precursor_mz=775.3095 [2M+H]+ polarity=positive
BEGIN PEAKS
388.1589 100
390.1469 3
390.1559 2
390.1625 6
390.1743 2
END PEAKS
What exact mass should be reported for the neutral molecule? 387.1504. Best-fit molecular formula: C21H25NO4S. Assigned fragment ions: 388.1589 C21H26NO4S+. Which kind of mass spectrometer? Bruker timsTOF Pro 2. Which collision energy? 20 eV. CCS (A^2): 288.3.
